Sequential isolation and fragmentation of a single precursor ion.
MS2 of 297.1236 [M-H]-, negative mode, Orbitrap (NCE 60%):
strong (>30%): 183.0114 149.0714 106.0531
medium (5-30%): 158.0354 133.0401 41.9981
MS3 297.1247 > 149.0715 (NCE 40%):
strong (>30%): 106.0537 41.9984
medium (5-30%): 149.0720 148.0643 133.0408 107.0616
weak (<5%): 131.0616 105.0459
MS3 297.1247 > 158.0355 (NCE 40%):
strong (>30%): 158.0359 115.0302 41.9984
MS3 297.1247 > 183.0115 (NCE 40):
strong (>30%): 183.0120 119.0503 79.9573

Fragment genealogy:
C17H17N2O3- -(C9H8O2)-> C8H9N2O-
{"formula": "C17H18N2O3", "smiles": "CC(=O)Nc1ccc(NC(=O)COCc2ccccc2)cc1"}
